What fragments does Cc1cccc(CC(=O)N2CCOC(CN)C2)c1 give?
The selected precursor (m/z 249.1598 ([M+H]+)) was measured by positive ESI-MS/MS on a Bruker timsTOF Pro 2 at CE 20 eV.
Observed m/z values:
strong (>30%): 249.161 [C14H21N2O2+] 117.103 [C5H13N2O+] 100.077 [C5H10NO+] 105.071 [C8H9+]
medium (5-30%): 232.134 [C14H18NO2+] 194.118 [C11H16NO2+]
weak (<5%): 176.108 [C11H14NO+] 74.061 [C3H8NO+] 88.077 [C4H10NO+] 188.108 [C12H14NO+]
